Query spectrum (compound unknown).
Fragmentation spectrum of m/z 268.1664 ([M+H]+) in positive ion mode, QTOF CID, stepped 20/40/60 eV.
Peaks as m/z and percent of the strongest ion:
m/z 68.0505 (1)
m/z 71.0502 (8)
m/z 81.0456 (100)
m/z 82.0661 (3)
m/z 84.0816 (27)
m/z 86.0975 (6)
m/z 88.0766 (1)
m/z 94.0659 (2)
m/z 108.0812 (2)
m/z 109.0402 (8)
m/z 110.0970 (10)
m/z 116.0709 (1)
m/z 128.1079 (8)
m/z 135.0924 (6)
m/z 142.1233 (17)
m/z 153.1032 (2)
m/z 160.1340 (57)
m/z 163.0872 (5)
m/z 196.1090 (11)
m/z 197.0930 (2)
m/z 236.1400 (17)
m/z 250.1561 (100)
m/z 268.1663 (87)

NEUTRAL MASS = 267.1583
PRECURSOR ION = C13H22N3O3+
FRAGMENTS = 250.1561 C13H20N3O2+; 160.1340 C8H18NO2+; 81.0456 C4H5N2+
NEUTRAL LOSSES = H2O (water) to 250.1561
FORMULA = C13H21N3O3
RDBE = 5
GROUPS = amide; methoxy; morpholine; pyrazole
SMILES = COCC1CN(C(=O)Cc2ccn[nH]2)CC(C)(C)O1
